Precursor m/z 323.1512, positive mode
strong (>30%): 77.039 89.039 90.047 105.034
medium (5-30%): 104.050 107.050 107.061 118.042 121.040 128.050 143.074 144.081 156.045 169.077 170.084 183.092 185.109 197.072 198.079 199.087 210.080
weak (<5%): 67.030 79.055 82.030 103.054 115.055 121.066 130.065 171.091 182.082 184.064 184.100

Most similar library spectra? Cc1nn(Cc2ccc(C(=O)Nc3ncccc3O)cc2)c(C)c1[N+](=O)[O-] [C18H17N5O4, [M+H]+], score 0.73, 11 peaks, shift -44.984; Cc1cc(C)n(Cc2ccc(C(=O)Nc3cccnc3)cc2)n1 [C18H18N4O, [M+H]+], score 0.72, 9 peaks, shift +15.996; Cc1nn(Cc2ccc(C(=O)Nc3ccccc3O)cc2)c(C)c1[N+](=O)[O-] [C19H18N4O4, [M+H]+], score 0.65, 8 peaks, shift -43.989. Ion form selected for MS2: [M+H]+. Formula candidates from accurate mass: C18H18N4O2 (+2.9 ppm), C13H19ClN8 (+5.6 ppm), C16H28Cl2O2 (-8.4 ppm); 38 CHNOPSFCl formulas within 10 ppm. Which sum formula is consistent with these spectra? C18H18N4O2. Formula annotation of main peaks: 199.087 C12H11N2O+; 121.040 C6H5N2O+; 107.061 C6H7N2+; 105.034 C7H5O+; 104.050 C7H6N+; 90.047 C7H6+; 89.039 C7H5+; 77.039 C6H5+. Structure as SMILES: Cc1cc(C)n(Cc2ccc(C(=O)Nc3cnccc3O)cc2)n1. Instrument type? Bruker timsTOF Pro 2. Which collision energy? 60 eV. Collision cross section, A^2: 187.3.
